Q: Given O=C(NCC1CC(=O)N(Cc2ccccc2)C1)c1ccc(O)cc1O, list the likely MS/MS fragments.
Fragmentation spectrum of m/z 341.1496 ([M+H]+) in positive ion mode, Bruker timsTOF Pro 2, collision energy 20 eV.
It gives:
# Peak m/z	height	Ion
91.0548	11	C7H7+
137.0241	100	C7H5O3+
205.1342	95	C12H17N2O+
227.0715	5
231.1131	3	C13H15N2O2+
341.1502	17	C19H21N2O4+
CCS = 177.3
